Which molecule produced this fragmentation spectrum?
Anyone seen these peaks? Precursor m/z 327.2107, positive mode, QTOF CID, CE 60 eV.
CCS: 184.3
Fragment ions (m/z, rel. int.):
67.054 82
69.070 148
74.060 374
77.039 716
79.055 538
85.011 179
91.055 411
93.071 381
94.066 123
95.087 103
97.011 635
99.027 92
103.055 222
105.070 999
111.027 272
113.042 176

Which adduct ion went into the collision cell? [M+H]+
Give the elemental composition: C17H30N2O2S
Which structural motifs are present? urea, thioether, long alkyl chain
Please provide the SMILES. O=C(NC1CCCCCCC1)NC1CCOC2(CCSC2)C1
